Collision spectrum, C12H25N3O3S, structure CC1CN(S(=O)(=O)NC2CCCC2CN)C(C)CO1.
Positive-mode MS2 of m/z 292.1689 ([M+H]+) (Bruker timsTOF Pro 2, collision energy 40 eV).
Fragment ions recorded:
(79.055,91) (C6H7+), (81.071,303) (C6H9+), (96.082,109) (C6H10N+), (98.097,128) (C6H12N+), (109.007,183), (116.108,1000) (C6H14NO+),
(135.023,62), (177.070,94) (C6H13N2O2S+)
